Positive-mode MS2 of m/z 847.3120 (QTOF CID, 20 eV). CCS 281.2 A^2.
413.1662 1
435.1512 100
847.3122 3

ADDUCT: [2M+Na]+
NEUTRAL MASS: 412.1610
FORMULA: C20H23F3N2O4
PRECURSOR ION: C40H46F6N4NaO8+
